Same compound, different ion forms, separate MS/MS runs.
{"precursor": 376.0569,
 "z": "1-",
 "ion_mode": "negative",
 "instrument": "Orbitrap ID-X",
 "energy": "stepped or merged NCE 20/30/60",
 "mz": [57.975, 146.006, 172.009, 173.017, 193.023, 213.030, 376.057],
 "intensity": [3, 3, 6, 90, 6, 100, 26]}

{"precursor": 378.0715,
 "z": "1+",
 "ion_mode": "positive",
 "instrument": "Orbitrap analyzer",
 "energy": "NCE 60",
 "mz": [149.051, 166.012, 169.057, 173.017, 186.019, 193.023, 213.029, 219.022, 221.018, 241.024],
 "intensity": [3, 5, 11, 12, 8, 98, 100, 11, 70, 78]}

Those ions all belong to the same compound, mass 377.0642 from 376.0569 as [M-H]-, 377.0642 from 378.0715 as [M+H]+.
Q: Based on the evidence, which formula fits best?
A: C17H13F2N3O3S
Q: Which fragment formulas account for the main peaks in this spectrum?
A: from the [M-H]- precursor, 213.030 C9H7F2N2S-
Q: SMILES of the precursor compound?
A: Cc1cc(C(F)F)nc2sc(C(=O)Nc3ccc4c(c3)OCO4)c(N)c12
Q: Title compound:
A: 3-amino-N-(1,3-benzodioxol-5-yl)-6-(difluoromethyl)-4-methylthieno[2,3-b]pyridine-2-carboxamide
